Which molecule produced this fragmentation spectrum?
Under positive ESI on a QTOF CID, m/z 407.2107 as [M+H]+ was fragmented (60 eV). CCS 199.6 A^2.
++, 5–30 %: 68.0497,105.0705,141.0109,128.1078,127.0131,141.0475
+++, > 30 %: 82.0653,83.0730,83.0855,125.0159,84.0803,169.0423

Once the [M+H]+ adduct is accounted for, M = 407.2107 - 1.0073 = 406.2034 Da.
formula_candidates=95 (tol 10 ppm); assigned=C22H31ClN2O3; error=+2.7 ppm; rdbe=8
Fragment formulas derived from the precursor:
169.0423 C9H10ClO+, loss of C13H22N2O2
141.0109 C7H6ClO+, loss of C15H26N2O2
125.0159 C7H6Cl+, loss of C15H26N2O3; chlorobenzyl
105.0705 C8H9+, loss of C14H23ClN2O3
84.0803 C5H10N+, loss of C17H22ClNO3; tetrahydropyridinium (piperidine type)
83.0855 C6H11+, loss of C16H21ClN2O3
83.0730 C5H9N+, loss of C17H23ClNO3
82.0653 C5H8N+, loss of C17H24ClNO3
68.0497 C4H6N+, loss of C18H26ClNO3
Give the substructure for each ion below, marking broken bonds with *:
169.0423 *C(C)Oc1ccc(Cl)cc1C
141.0109 *Oc1ccc(Cl)cc1C
125.0159 *c1ccc(Cl)cc1C
84.0803 *C1CCN(*)CC1
Record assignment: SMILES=Cc1cc(Cl)ccc1OC(C)C(=O)N1CCC(NC(=O)C2CCCCC2)CC1; formula=C22H31ClN2O3
